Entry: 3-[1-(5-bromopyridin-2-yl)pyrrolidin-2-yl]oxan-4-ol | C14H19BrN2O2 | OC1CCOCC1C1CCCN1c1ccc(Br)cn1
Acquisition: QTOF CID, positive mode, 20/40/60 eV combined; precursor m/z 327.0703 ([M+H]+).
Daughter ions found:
327.0708;100.0 "C14H20BrN2O2+"
225.0014;90.6 "C9H10BrN2+"
309.0599;54.6 "C14H18BrN2O+"
184.9713;39.9 "C6H6BrN2+"
155.9446;28.1 "C5H3BrN+"
91.0543;11.5 "C7H7+"
79.0541;10.0 "C6H7+"
131.0604;7.7 "C8H7N2+"
209.9780;7.2 "C8H7BrN2+"
222.9868;6.5 "C9H8BrN2+"
81.0699;5.6 "C6H9+"
